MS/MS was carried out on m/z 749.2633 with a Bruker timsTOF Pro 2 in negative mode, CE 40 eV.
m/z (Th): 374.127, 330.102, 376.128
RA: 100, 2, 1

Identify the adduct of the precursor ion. [2M-H]-. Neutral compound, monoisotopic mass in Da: 375.1350. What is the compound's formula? C19H22ClN3O3. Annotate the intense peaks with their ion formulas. 374.127 C19H21ClN3O3-. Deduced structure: c1(OC)cc2c(cc1Cl)CN(C(=O)c1n[nH]c3c1CC(C)OC3C)CC2.
